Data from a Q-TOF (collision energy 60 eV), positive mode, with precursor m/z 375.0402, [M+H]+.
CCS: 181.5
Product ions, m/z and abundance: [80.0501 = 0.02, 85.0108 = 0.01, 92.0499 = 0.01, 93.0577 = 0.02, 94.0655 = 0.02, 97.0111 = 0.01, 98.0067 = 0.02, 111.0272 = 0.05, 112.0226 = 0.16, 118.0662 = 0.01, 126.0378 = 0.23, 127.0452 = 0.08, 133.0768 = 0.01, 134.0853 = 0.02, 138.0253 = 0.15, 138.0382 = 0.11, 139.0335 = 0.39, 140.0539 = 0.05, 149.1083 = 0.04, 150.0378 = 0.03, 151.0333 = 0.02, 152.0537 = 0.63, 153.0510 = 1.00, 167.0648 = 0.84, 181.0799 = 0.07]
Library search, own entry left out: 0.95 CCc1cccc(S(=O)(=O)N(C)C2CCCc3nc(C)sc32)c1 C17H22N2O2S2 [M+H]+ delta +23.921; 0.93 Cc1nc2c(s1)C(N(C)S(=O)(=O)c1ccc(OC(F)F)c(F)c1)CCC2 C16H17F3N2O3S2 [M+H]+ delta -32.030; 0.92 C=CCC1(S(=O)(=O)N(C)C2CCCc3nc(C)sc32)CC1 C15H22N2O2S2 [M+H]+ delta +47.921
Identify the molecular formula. C15H16ClFN2O2S2
Interpreted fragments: 181.0799 C9H13N2S+
Structure, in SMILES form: Cc1nc2c(s1)C(N(C)S(=O)(=O)c1ccc(Cl)cc1F)CCC2
Which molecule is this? 4-chloro-2-fluoro-N-methyl-N-(2-methyl-4,5,6,7-tetrahydro-1,3-benzothiazol-7-yl)benzene-1-sulfonamide
